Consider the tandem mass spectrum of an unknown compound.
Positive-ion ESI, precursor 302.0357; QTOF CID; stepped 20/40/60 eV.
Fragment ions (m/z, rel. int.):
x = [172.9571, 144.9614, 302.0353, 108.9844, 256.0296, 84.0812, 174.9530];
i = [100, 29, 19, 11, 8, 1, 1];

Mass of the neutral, [M+H]+ basis: 302.0357 - 1.0073 = 301.0284 Da
There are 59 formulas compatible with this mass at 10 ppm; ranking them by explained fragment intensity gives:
C7H13FN3O5PS -4.4 ppm, 100%
C7H10F2N3O6P +3.0 ppm, 99%
C13H13Cl2NO3 +3.9 ppm, 99%
Candidate C13H13Cl2NO3 preferred (+3.9 ppm, RDBE 7); candidates such as C7H13FN3O5PS achieve the same coverage only with more heteroatom kinds.
Product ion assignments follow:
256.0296 C12H12Cl2NO+, loss of formic acid (or H2O + CO) (CH2O2)
172.9571 C7H3Cl2O+, loss of C6H11NO2
144.9614 C6H3Cl2+, loss of C7H11NO3
108.9844 C6H2Cl+, loss of C7H12ClNO3
Putative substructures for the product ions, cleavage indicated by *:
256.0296 *C1(C)CCN(C(=O)c2ccc(Cl)cc2Cl)C1
172.9571 *C(=O)c1ccc(Cl)cc1Cl
144.9614 *c1ccc(Cl)cc1Cl
This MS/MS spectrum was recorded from CC1(C(=O)O)CCN(C(=O)c2ccc(Cl)cc2Cl)C1, which has the formula C13H13Cl2NO3.
